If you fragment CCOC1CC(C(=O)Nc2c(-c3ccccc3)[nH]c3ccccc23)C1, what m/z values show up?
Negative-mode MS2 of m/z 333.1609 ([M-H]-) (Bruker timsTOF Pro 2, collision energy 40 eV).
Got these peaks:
peak_list <- data.frame(peak_mz = c(261.102, 206.085, 205.077, 333.160, 233.072, 102.035, 287.119, 192.082),
  intensity = c(100, 90, 27, 25, 25, 7, 5, 3),
  ann = c("C17H13N2O-", "C14H10N2-", "C14H9N2-", "C21H21N2O2-", "C15H9N2O-", NA, "C19H15N2O-", "C14H10N-"))
